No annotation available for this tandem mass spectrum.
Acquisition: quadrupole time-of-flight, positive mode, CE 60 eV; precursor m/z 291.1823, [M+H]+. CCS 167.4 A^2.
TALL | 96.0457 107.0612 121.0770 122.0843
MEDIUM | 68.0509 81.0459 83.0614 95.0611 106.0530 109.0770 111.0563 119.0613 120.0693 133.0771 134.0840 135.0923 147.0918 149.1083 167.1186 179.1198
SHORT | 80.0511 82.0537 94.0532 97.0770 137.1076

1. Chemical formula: C15H22N4O2
2. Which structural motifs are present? secondary amine; imidazole
3. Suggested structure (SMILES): Cc1ncc(CNCC2CCCOC2c2nccn2C)o1
